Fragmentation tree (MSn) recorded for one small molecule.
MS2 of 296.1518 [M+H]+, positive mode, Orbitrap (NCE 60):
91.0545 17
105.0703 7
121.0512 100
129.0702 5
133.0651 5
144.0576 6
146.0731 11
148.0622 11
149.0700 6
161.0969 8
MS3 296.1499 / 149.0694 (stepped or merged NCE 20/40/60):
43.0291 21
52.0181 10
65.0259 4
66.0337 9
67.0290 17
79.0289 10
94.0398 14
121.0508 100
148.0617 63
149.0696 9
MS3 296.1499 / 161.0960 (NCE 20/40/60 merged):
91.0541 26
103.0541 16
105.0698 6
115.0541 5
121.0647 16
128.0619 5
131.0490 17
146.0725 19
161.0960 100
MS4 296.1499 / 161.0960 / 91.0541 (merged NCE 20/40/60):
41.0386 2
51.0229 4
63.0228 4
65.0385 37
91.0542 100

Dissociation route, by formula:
C16H18N5O+, minus C10H11O gives C6H7N5+
C16H18N5O+, minus C5H5N5 gives C11H13O+, minus C4H6O gives C7H7+
Q: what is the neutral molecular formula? C16H17N5O
Deduced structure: COc1ccc(C2CCCN2c2ccc3nncn3n2)cc1
